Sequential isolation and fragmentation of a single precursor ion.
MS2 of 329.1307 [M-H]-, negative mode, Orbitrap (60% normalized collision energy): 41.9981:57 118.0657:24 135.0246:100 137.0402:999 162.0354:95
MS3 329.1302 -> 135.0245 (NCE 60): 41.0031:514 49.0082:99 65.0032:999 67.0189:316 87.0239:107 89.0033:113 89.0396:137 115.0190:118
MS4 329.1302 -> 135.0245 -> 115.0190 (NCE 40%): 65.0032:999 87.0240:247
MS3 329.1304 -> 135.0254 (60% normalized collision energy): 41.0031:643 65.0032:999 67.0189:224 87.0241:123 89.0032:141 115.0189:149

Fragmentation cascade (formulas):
C18H18FN2O3- -(C10H14N2O2)-> C8H4FO-
1. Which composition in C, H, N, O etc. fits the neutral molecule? C18H19FN2O3
2. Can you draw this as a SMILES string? c1(CC(CO)CNC(=O)C2Cc3cc(F)ccc3O2)cccnc1
